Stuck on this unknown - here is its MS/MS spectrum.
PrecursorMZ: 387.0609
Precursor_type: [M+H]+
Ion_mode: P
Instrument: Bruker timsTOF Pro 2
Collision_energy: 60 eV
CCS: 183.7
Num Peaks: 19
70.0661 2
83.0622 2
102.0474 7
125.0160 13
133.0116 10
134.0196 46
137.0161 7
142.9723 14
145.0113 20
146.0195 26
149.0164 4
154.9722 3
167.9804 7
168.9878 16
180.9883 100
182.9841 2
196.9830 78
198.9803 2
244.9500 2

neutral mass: 386.0526
precursor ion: C16H20ClN2O3S2+
fragments: 168.9878 C8H6ClS+; 146.0195 C9H6S+; 145.0113 C9H5S+
diagnostic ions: 125.0160 = chlorobenzyl
formula: C16H19ClN2O3S2
rdbe: 8
groups: amide; sulfonamide; benzene ring; pyrrolidine; thiophene; aryl chloride
smiles: CCC(=O)N1CCC(NS(=O)(=O)c2c(C)sc3ccc(Cl)cc23)C1
